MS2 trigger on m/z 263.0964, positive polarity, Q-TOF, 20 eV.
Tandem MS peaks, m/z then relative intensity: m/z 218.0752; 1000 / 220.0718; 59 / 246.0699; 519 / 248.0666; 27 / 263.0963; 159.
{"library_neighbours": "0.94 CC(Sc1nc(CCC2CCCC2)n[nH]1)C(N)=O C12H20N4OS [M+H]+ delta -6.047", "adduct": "[M+H]+", "formula": "C12H14N4OS", "fragments": "246.0699 C12H12N3OS+; 218.0752 C11H12N3S+", "groups": "amide, thioether, benzene ring", "smiles": "CCc1ccc(-c2nnc(SCC(N)=O)[nH]2)cc1"}
